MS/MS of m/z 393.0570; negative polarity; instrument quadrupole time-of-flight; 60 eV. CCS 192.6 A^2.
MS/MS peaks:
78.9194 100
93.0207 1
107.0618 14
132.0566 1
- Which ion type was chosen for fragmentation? [M-H]-
- What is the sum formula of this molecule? C16H19BrN4O3
- Which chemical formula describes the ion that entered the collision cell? C16H18BrN4O3-
- Formula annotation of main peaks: 107.0618 C6H7N2-; 78.9194 Br-
- Which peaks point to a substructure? 78.9194 = bromide
- Functional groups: amide, methoxy, pyridine, pyrazole, aryl bromide
- SMILES: N(Cc1cc(Br)cnc1OC)C(=O)c1n[nH]c2c1CC(C)OC2C
